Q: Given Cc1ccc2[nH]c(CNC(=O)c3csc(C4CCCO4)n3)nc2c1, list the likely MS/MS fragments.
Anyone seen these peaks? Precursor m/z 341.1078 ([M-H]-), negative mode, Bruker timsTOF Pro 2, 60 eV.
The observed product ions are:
Product m/z | Intensity
---: | ---:
81.9762 | 4
130.0525 | 4
131.0617 | 100
144.0694 | 2
154.0328 | 8
156.0575 | 10
158.0727 | 5
160.0869 | 3
167.0611 | 2
210.0687 | 2
211.0765 | 2
Collision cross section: 188.2
